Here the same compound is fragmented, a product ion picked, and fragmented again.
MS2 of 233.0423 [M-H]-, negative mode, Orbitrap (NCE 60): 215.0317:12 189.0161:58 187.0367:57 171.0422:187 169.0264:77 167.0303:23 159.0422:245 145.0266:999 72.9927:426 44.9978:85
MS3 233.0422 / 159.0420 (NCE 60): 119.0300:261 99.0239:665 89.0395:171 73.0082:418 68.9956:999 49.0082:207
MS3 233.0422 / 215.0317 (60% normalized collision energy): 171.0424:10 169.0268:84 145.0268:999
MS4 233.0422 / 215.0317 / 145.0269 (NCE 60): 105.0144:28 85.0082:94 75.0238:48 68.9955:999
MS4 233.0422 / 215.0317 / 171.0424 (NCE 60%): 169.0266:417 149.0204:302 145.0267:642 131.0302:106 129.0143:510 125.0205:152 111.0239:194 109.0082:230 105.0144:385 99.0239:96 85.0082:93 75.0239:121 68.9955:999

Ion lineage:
C10H8F3O3-, minus C2H2O3 gives C8H6F3-
C10H8F3O3-, minus H2O gives C10H6F3O2-, minus C3H2O2 gives C7H4F3-
C10H8F3O3-, minus H2O gives C10H6F3O2-, minus CO2 gives C9H6F3-
Formula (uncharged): C10H9F3O3
In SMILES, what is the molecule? O=C(O)C(O)Cc1cccc(C(F)(F)F)c1
